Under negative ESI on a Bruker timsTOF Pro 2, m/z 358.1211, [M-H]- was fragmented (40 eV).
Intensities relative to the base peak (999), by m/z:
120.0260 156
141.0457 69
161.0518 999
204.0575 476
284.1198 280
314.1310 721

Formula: C18H18FN3O4
Smiles: O=C(c1cc(-c2ccc(F)cc2)[nH]n1)N1CC2COCCC2(C(=O)O)C1
